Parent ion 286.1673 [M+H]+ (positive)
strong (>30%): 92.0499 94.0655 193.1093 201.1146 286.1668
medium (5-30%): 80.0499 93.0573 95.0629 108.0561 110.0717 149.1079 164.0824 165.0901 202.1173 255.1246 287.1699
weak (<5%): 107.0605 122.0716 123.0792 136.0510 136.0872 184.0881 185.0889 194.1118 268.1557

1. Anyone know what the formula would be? C15H19N5O
2. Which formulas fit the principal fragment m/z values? 193.1093 C9H13N4O+; 164.0824 C8H10N3O+; 149.1079 C9H13N2+; 94.0655 C6H8N+; 92.0499 C6H6N+
3. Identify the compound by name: 1-(1-methyl-1H-pyrazol-4-yl)-3-{methyl[(pyridin-3-yl)methyl]amino}pyrrolidin-2-one
4. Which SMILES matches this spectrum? c1ccc(CN(C)C2CCN(c3cnn(C)c3)C2=O)cn1
5. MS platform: Bruker timsTOF Pro 2
6. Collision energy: 20/40/60 eV combined
